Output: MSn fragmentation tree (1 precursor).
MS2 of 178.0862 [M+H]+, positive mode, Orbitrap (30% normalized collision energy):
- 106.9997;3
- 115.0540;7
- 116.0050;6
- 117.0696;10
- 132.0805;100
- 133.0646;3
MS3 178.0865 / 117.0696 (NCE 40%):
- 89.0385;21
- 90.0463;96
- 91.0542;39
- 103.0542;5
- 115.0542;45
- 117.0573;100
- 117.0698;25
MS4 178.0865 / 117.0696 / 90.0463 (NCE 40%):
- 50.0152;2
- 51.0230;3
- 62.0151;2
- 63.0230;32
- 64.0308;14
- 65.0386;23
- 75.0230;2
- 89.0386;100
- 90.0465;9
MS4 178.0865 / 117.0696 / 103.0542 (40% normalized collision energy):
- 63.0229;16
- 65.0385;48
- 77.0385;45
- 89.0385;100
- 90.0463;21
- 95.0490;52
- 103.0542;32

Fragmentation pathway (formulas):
C10H12NO2+, minus CH3NO2 gives C9H9+, minus C2H3 gives C7H6+
C10H12NO2+, minus CH3NO2 gives C9H9+, minus CH2 gives C8H7+
FORMULA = C10H11NO2
CLASS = Carboxylic acids and derivatives
SMILES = c1ccc2c(c1)CC(N)(C(=O)O)C2
